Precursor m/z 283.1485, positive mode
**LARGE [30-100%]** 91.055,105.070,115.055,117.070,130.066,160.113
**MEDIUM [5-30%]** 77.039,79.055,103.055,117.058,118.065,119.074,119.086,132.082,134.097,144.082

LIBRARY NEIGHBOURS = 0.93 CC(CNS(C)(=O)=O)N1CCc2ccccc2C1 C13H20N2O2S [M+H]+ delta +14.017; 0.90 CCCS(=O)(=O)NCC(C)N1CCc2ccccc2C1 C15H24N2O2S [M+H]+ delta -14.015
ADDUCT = [M+H]+
FORMULA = C14H22N2O2S
FRAGMENTS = 117.070 C9H9+, 115.055 C9H7+, 91.055 C7H7+
DIAGNOSTIC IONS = 91.055 = benzyl/tropylium
SMILES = O=S(=O)(CC)NCC(C)N1CCc2ccccc2C1
INSTRUMENT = Bruker timsTOF Pro 2
COLLISION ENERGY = 60 eV
